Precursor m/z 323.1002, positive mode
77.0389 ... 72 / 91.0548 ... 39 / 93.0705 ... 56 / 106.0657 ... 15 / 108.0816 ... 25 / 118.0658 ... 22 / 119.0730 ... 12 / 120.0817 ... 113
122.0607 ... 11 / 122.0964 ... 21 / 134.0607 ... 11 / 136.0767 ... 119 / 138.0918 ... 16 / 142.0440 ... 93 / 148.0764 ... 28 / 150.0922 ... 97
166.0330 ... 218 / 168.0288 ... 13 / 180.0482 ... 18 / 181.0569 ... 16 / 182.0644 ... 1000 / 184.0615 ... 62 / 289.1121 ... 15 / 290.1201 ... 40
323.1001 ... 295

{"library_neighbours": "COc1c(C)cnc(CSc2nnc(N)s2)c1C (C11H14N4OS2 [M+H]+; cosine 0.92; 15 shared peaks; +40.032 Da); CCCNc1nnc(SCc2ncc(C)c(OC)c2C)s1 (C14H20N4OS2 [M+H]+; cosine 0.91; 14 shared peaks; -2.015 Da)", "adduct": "[M+H]+", "candidate_formulas": "C14H18N4OS2 (+2.2 ppm), C11H14ClF3N6 (+2.7 ppm), C9H19FO11 (+5.5 ppm); 72 CHNOPSFCl formulas within 10 ppm", "formula": "C14H18N4OS2", "fragments": "182.0644 C9H12NOS+; 166.0330 C8H8NOS+; 150.0922 C9H12NO+; 136.0767 C8H10NO+; 120.0817 C8H10N+", "rdbe": "8", "smiles": "c1(CSc2nnc(NC3CC3)s2)ncc(C)c(OC)c1C", "instrument": "Bruker timsTOF Pro 2", "collision_energy": "20/40/60 eV combined", "ccs": "175.0"}
